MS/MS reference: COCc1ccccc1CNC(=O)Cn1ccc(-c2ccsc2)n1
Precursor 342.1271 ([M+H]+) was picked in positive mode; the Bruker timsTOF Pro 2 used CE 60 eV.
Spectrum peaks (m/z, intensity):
|m/z|intensità|assegnazione|
|:-:|:-:|:-:|
|77.039|33|C6H5+|
|79.055|13|C6H7+|
|91.055|32|C7H7+|
|93.071|12|C7H9+|
|103.055|17|C8H7+|
|105.070|86|C8H9+|
|109.011|27||
|110.007|20||
|117.058|18|C8H7N+|
|118.066|44|C8H8N+|
|119.062|24||
|130.053|13||
|132.081|12|C9H10N+|
|134.006|100|C7H4NS+|
|136.022|86||
|163.033|87|C8H7N2S+|
